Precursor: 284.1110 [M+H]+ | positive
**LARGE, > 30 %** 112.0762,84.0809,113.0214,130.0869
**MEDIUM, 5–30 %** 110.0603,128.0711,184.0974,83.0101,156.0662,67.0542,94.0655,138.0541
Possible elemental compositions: C9H19ClFN5S (+1.2 ppm), C11H16F3NO4 (+2.1 ppm), C12H12F3N5 (-2.7 ppm), C14H15F2NO3 (+6.1 ppm), C9H16ClF2N5O (+9.1 ppm); 23 CHNOPSFCl formulas within 10 ppm
Formula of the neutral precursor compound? C11H16F3NO4
What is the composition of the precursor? C11H17F3NO4+
What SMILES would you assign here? C1CC(C(=O)O)CCN1C(=O)CCOCC(F)(F)F
Best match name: 1-[3-(2,2,2-trifluoroethoxy)propanoyl]piperidine-4-carboxylic acid
MS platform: Bruker timsTOF Pro 2
Which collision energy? 40 eV
Collision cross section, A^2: 158.0
